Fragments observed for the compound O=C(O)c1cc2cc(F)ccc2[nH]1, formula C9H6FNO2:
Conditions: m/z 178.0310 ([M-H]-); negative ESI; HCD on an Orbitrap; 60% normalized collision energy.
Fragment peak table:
strong (>30%): 114.034 134.040
medium (5-30%): 50.003 64.019
